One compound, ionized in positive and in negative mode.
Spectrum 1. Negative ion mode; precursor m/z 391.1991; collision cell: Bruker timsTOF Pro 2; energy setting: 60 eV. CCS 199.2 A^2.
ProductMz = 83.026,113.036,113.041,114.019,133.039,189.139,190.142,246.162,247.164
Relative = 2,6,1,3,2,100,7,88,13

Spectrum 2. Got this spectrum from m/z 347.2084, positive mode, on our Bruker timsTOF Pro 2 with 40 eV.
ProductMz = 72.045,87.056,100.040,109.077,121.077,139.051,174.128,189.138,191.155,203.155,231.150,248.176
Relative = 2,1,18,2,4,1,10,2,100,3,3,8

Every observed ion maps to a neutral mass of 346.2009 from 391.1991 as [M+HCOO]-, 346.2011 from 347.2084 as [M+H]+.
{"formula": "C18H26N4O3", "fragments": "from the [M+HCOO]- precursor, 246.162 C14H20N3O-; 189.139 C12H17N2-; 113.036 C4H5N2O2-", "smiles": "CC(=O)NCC(=O)NCC(=O)Nc1cccc(N2CCCCCC2)c1"}
